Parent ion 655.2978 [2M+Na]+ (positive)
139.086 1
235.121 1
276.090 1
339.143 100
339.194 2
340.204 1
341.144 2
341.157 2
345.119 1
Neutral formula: C16H20N4O3. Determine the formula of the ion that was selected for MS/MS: C32H40N8NaO6+. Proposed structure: Cc1nc(C2(NC(=O)c3ccc(O)nc3)CCCCCC2)no1. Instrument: Bruker timsTOF Pro 2. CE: 20/40/60 eV combined. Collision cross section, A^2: 261.4.
